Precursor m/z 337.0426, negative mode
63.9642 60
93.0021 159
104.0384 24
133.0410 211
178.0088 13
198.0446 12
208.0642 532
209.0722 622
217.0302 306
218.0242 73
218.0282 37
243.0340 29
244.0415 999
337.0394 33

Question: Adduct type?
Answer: [M-H]-
Question: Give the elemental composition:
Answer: C15H15ClN2O3S
Question: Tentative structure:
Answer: CCS(=O)(=O)Nc1ccc(NC(=O)c2cccc(Cl)c2)cc1
Question: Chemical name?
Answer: 3-chloro-N-(4-ethanesulfonamidophenyl)benzamide
Question: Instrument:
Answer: Bruker timsTOF Pro 2
Question: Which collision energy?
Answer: 40 eV
Question: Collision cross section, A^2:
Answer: 180.2
